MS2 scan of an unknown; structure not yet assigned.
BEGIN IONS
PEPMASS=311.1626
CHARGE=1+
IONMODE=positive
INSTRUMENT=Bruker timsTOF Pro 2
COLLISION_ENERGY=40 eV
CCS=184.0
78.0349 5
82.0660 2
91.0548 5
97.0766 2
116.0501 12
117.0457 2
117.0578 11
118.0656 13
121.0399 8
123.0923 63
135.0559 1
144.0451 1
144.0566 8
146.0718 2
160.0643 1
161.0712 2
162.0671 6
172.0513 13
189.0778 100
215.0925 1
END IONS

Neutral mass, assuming [M+H]+: 311.1626 - 1.0073 = 310.1553 Da.
Even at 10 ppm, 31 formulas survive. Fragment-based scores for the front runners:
C13H19FN6O2 -0.1 ppm, 95%
C14H23N4O2P -1.7 ppm, 95%
C16H18N6O +3.6 ppm, 98%
C16H26N2S2 +5.1 ppm, 81%
C13H22N6OS -7.3 ppm, 93%
Selected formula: C16H18N6O (error +3.6 ppm, RDBE 11).
Main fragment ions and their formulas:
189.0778 C9H9N4O+, loss of C7H10N2
172.0513 C9H6N3O+, loss of C7H13N3
144.0566 C8H6N3+, loss of C8H13N3O
123.0923 C7H11N2+, loss of C9H8N4O
121.0399 C6H5N2O+, loss of C10H14N4
78.0349 C5H4N+, loss of C11H15N5O
Annotated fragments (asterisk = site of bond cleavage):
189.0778 *NC(=O)c1ccc(-n2cccn2)nc1
172.0513 *C(=O)c1ccc(-n2cccn2)nc1
144.0566 *c1ccc(-n2cccn2)nc1
123.0923 *C(C)c1c(C)n[nH]c1C
Compound: Cc1n[nH]c(C)c1C(C)NC(=O)c1ccc(-n2cccn2)nc1; Formula: C16H18N6O
